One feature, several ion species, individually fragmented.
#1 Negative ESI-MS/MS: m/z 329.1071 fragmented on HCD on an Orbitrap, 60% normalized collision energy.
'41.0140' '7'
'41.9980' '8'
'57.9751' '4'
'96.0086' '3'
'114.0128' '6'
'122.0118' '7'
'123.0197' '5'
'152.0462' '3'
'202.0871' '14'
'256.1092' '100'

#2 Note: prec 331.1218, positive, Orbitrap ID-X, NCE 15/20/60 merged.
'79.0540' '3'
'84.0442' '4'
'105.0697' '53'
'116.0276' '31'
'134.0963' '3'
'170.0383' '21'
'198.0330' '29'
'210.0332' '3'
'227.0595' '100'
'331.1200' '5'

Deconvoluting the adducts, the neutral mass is 330.1144 from 329.1071 as [M-H]-; 330.1145 from 331.1218 as [M+H]+.
{"formula": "C16H18N4O2S", "fragments": "from the [M+H]+ precursor, 227.0595 C8H11N4O2S+, 198.0330 C7H8N3O2S+, 170.0383 C6H8N3OS+, 116.0276 C3H6N3S+, 105.0697 C8H9+", "smiles": "Cc1nnc(NC(=O)C2CC(=O)N(C(C)c3ccccc3)C2)s1"}
